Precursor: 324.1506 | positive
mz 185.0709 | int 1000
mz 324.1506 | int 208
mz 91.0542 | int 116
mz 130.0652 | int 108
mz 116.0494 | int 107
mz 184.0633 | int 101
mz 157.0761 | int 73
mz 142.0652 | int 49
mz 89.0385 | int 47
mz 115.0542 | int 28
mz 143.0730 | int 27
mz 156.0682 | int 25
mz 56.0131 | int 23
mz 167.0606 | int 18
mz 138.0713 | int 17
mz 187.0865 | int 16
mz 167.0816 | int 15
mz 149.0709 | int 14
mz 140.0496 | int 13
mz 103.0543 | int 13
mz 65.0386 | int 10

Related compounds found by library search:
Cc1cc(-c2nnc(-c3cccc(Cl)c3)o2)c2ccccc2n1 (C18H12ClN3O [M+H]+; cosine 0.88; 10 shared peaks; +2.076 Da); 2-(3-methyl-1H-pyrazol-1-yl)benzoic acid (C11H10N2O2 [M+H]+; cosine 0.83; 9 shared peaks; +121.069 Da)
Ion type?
[M+H]+
Composition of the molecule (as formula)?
C19H18FN3O
Likely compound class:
Organooxygen compounds / Ethers
Canonical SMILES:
Fc1ccccc1CCNCc1cccc(Oc2ncccn2)c1
MS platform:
Orbitrap ID-X
Which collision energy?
stepped or merged NCE 20/30/60
